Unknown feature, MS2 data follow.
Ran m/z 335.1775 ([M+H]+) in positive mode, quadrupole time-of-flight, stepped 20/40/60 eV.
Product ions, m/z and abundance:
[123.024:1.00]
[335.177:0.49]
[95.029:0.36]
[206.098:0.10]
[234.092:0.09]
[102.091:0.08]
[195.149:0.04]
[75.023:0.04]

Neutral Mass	334.1693
Fragments	234.092 C13H13FNO2+, 206.098 C12H13FNO+, 123.024 C7H4FO+, 102.091 C5H12NO+, 95.029 C6H4F+
Formula	C18H23FN2O3
Groups	amide; benzene ring; piperidine; morpholine; aryl fluoride
Name	4-[1-(4-fluorobenzoyl)piperidine-4-carbonyl]-2-methylmorpholine
Smiles	CC1CN(C(=O)C2CCN(C(=O)c3ccc(F)cc3)CC2)CCO1
